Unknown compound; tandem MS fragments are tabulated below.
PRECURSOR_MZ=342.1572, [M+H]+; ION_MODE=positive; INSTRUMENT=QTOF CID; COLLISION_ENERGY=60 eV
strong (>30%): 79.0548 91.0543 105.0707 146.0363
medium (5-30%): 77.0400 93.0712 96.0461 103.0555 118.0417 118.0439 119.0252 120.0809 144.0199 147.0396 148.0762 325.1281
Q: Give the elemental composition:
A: C17H19N5O3
Q: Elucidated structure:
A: COC1C2CC3CN(C(=O)c4ccnc5c(C(N)=O)cnn45)C1C3C2
